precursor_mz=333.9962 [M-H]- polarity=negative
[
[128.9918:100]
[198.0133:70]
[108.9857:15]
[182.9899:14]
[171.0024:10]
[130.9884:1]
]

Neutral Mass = 335.0030
Candidate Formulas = C12H11ClFNO5S (+1.3 ppm), C12H9Cl2F2N3O2 (-1.5 ppm), C14H10NO5PS (+5.2 ppm), C12H12F2NO2PS2 (+5.9 ppm), C10H11Cl2N5O2S (+7.2 ppm); 93 CHNOPSFCl formulas within 10 ppm
Formula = C12H11ClFNO5S
Groups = carboxylic acid, amide, sulfone, benzene ring, aryl fluoride, aryl chloride
Smiles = O=C(O)C1CS(=O)(=O)CCN1C(=O)c1ccc(Cl)c(F)c1
Instrument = Bruker timsTOF Pro 2
Collision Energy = 40 eV
Ccs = 167.7
